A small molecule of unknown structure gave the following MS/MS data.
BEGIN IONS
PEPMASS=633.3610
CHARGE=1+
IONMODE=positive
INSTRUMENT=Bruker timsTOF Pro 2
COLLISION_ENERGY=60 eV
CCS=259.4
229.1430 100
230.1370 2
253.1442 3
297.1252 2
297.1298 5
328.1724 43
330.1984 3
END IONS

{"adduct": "[2M+Na]+", "formula": "C15H23N5O2", "smiles": "C(C(=O)NC)C(=O)N(C)C1CCCN(c2ccc(C)nn2)C1"}
